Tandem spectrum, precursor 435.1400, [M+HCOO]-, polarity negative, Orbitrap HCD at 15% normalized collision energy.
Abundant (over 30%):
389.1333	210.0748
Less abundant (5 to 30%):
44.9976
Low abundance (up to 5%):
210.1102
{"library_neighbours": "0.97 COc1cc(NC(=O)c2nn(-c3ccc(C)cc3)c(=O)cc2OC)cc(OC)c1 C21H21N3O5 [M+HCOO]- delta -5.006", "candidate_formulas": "C13H23N6O6P (+0.3 ppm), C20H23FN2O3S (+1.2 ppm), C10H21F3N8O3S (+2.2 ppm), C19H22N2O7 (-2.3 ppm), C10H24FN6O7P (-2.6 ppm); 67 CHNOPSFCl formulas within 5 ppm", "formula": "C20H23FN2O3S", "smiles": "COc1ccc(NC(=O)N2CCSC(c3ccccc3F)CC2)cc1OC", "name": "N-(3,4-dimethoxyphenyl)-7-(2-fluorophenyl)-1,4-thiazepane-4-carboxamide"}
